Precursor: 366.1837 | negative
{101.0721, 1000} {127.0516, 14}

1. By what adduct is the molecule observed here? [M+HCOO]-
2. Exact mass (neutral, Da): 321.1853
3. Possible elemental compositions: C17H24FN3O2 (+0.8 ppm), C12H25ClFN7 (+3.4 ppm), C15H29FNO3P (-4.4 ppm), C10H21F2N9O (+5.6 ppm); 16 CHNOPSFCl formulas within 10 ppm
4. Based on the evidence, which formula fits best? C17H24FN3O2
5. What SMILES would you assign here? CCNC(=O)CNC(=O)NC(c1ccccc1F)C1CCCC1
6. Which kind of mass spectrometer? Bruker timsTOF Pro 2
7. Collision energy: 40 eV
8. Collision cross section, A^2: 187.9
